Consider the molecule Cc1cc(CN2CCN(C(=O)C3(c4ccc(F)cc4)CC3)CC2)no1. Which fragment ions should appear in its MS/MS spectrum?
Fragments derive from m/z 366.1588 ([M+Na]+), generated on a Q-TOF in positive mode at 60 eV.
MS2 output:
[109.045; 29 C7H6F+ / 115.055; 68 / 133.045; 29 C9H6F+ / 135.061; 100 C9H8F+]
Collision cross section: 177.8
